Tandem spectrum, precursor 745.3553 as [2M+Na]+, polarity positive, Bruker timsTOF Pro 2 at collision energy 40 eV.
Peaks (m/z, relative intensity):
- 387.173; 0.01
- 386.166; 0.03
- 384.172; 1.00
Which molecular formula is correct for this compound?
C19H27N3O2S
DBE:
8
